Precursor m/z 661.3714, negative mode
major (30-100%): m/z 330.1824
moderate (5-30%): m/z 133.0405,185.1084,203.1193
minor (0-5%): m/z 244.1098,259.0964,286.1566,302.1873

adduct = [2M-H]-
formula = C18H25N3O3
precursor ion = C36H49N6O6-
fragments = 330.1824 C18H24N3O3-; 286.1566 C16H20N3O2-; 203.1193 C12H15N2O-; 185.1084 C12H13N2-; 133.0405 C7H5N2O-
smiles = c1cc(C(=O)NCC2CC(O)C2)c2c(c1)[nH]c(=O)n2CC(C)(C)C
instrument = Bruker timsTOF Pro 2
collision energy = 60 eV
ccs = 247.8
